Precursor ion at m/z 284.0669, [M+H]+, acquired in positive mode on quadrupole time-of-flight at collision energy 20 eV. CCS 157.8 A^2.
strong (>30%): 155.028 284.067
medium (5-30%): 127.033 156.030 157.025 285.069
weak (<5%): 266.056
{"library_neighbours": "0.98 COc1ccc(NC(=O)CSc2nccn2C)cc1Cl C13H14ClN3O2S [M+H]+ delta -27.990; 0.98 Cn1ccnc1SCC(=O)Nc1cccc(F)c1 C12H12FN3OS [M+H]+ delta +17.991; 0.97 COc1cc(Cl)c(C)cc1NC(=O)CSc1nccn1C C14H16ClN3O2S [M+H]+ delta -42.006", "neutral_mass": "283.0591", "formula": "C12H11F2N3OS", "fragments": "266.056 C12H10F2N3S+, 155.028 C6H7N2OS+, 127.033 C5H7N2S+", "rdbe": "8", "smiles": "n1(C)ccnc1SCC(=O)Nc1c(F)cccc1F"}
